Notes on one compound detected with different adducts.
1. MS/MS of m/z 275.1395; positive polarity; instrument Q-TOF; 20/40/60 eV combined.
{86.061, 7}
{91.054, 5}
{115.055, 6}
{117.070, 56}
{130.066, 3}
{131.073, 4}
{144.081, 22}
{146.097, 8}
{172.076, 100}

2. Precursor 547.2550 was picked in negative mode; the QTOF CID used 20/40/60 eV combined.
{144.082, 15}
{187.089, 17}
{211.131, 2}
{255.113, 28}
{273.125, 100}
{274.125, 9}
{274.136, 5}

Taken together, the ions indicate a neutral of 274.1322 from 275.1395 as [M+H]+, 274.1311 from 547.2550 as [2M-H]-.
{"formula": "C15H18N2O3", "fragments": "from the [2M-H]- precursor, 273.125 C15H17N2O3-, 255.113 C15H15N2O2-, 187.089 C11H11N2O-, 144.082 C10H10N-", "smiles": "Cc1ccc2[nH]c(C(=O)NCCCC(=O)O)cc2c1C"}
